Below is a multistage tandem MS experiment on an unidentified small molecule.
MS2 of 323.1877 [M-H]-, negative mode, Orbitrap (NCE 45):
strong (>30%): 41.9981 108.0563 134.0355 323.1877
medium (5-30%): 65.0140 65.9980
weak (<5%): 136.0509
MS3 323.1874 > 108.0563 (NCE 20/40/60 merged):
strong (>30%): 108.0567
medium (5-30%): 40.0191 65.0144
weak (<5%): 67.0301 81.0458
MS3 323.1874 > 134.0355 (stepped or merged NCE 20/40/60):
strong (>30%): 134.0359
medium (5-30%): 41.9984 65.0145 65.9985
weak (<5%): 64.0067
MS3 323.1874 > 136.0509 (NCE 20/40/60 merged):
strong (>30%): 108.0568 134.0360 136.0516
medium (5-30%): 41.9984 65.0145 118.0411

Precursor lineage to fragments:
C19H23N4O- -(C14H17NO)-> C5H6N3-
C19H23N4O- -(C13H19N)-> C6H4N3O-
C19H23N4O- -(C13H17N)-> C6H6N3O-
formula: C19H24N4O
smiles: C(=O)(Nc1ccnnc1C)N1CCC(CCc2ccccc2)CC1
